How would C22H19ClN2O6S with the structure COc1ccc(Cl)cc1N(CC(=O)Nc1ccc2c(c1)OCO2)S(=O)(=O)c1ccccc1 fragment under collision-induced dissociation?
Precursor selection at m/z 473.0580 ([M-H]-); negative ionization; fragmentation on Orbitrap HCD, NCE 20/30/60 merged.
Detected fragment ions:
m/e,norm. int. (%)
141.0013,100
276.0416,77
296.0143,66
217.0298,33
473.0566,25
216.0220,23
232.0170,23
261.0191,19
233.0246,17
280.9915,11
118.0299,11
271.0270,8
